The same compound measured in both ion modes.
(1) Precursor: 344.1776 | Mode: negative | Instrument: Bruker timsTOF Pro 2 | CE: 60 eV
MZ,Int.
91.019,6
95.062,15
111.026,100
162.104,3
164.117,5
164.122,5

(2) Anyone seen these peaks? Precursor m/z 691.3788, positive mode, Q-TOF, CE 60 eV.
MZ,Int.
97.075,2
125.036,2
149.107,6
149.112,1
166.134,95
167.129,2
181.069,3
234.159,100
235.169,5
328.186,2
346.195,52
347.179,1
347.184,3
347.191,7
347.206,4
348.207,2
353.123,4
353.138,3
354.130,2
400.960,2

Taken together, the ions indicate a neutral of 345.1849 from 344.1776 as [M-H]-, 345.1858 from 691.3788 as [2M+H]+.
{"formula": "C19H24FN3O2", "fragments": "from the [M-H]- precursor, 111.026 C6H4FO-; 95.062 C5H7N2-; 91.019 C6H3O-", "smiles": "C(COc1cccc(F)c1)CC(=O)N1CCCC(c2cc(C)[nH]n2)C1"}
